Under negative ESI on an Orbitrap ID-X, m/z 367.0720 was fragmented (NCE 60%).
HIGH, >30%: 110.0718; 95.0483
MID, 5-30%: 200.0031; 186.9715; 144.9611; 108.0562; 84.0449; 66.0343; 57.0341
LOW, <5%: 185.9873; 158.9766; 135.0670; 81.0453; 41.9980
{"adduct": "[M-H]-", "neutral_mass": "368.0807", "precursor_ion": "C16H17Cl2N4O2-", "formula": "C16H18Cl2N4O2", "rdbe": "9", "groups": "urea; benzene ring; morpholine; pyrazole; aryl chloride", "smiles": "Cc1cc(NC(=O)N2CCOC(c3ccc(Cl)c(Cl)c3)C2)n(C)n1", "name": "2-(3,4-dichlorophenyl)-N-(1,3-dimethyl-1H-pyrazol-5-yl)morpholine-4-carboxamide"}
